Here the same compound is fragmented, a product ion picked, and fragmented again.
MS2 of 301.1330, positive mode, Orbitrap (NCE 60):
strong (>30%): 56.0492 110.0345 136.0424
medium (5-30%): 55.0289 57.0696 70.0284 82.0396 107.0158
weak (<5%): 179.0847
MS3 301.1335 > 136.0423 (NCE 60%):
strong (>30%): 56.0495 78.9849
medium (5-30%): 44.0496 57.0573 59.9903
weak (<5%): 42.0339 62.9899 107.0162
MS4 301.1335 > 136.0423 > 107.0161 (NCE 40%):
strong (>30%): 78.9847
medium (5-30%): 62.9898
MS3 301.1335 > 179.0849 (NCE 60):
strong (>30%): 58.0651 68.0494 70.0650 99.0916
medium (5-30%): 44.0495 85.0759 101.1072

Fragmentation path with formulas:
C12H21N4O3S+ -(C8H11N3O)-> C4H10NO2S+ -(CH3N)-> C3H7O2S+
ADDUCT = [M+H]+
FORMULA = C12H20N4O3S
SMILES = CC(C)(C)n1cc(NC(=O)N2CCS(=O)(=O)CC2)cn1
